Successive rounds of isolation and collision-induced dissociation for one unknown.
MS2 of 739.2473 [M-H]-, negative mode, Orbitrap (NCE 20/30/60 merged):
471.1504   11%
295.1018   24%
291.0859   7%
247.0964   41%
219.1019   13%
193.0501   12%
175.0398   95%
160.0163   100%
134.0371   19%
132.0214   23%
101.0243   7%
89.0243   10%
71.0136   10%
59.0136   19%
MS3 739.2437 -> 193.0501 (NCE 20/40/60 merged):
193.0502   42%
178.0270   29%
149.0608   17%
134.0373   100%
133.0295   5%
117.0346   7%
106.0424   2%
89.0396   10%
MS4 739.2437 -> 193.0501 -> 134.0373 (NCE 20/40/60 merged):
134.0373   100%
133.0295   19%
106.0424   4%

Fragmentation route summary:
C34H43O18- -(C24H34O14)-> C10H9O4- -(C2H3O2)-> C8H6O2-
formula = C34H44O18
smiles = COc1cc(C=CC(=O)OC(C)(C)C(OC2OC(CO)C(O)C(O)C2O)C(=O)OCc2ccc(OC3OC(CO)C(O)C(O)C3O)cc2)ccc1O
